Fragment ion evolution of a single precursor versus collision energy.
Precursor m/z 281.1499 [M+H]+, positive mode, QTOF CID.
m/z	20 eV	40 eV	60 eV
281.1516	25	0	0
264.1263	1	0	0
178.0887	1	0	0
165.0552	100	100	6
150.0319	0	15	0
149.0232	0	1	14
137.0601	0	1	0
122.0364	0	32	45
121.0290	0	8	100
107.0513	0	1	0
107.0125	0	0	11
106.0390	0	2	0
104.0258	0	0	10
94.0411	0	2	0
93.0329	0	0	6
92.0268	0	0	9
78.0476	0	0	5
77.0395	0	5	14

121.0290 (C7H5O2+) becomes the base peak at high energy, while 165.0552 (C9H9O3+) holds that role at low energy.
Question: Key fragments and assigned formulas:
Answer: 165.0552 C9H9O3+; 149.0232 C8H5O3+; 122.0364 C7H6O2+; 121.0290 C7H5O2+; 107.0125 C6H3O2+; 77.0395 C6H5+
Question: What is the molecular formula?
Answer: C14H20N2O4
Question: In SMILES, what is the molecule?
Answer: COc1cccc(C(=O)N2CCOC(CN)C2)c1OC
Question: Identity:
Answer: 1-[4-(2,3-dimethoxybenzoyl)morpholin-2-yl]methanamine
